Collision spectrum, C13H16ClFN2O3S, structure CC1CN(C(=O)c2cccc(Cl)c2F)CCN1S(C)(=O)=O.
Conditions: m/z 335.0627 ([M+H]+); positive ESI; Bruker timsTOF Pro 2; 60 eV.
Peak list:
strong (>30%): 156.9856 128.9906
medium (5-30%): 156.9971 108.9844
weak (<5%): 94.0216 93.0137 74.0159
